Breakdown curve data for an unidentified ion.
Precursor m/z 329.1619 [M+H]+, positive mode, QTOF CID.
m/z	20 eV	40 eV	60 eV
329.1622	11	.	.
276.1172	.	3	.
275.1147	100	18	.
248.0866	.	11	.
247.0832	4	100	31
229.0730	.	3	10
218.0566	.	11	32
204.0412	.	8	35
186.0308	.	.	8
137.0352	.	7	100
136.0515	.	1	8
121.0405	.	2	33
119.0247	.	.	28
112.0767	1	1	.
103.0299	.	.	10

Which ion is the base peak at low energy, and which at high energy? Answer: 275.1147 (C13H15N4O3+) and 137.0352 (C6H5N2O2+), respectively.
Product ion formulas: 275.1147 C13H15N4O3+, 247.0832 C11H11N4O3+, 229.0730 C11H9N4O2+, 137.0352 C6H5N2O2+, 121.0405 C6H5N2O+, 119.0247 C6H3N2O+, 103.0299 C6H3N2+
Composition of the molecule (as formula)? C17H20N4O3
SMILES: CNC(=O)C1(c2nc(-c3ccc(OCC4CC4)nc3)no2)CCC1
Give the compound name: 1-{3-[6-(cyclopropylmethoxy)pyridin-3-yl]-1,2,4-oxadiazol-5-yl}-N-methylcyclobutane-1-carboxamide
